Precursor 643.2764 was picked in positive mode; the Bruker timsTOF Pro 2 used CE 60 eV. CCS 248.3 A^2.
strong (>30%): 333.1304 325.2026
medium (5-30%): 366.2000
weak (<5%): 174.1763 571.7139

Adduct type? [2M+Na]+. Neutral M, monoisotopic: 310.1430. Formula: C17H18N4O2.
